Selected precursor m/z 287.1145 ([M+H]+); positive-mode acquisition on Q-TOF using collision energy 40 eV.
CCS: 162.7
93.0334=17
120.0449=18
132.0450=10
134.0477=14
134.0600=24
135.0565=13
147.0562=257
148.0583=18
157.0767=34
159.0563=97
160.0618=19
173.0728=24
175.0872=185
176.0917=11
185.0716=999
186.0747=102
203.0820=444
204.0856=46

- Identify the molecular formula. C14H14N4O3
- Major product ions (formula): 203.0820 C11H11N2O2+; 185.0716 C11H9N2O+; 147.0562 C8H7N2O+
- Candidate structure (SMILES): Cc1noc(C2CC(O)CN2c2nc3ccccc3o2)n1
